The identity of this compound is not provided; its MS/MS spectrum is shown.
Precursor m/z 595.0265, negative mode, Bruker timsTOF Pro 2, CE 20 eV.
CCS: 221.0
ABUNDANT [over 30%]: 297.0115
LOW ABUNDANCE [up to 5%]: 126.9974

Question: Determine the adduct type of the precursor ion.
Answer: [2M-H]-
Question: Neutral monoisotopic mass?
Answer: 298.0179
Question: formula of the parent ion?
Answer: C24H21Cl2N4O6S2-
Question: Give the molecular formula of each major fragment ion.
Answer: 126.9974 C4H3N2OS-
Question: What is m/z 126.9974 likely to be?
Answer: C4H3N2OS-
Question: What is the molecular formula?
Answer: C12H11ClN2O3S
Question: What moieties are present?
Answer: amide; benzene ring; thiazole; aryl chloride
Question: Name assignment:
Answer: 2-(2-chlorophenoxy)-N-[(2-oxo-2,3-dihydro-1,3-thiazol-4-yl)methyl]acetamide
Question: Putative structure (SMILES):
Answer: O=C(COc1ccccc1Cl)NCc1csc(=O)[nH]1
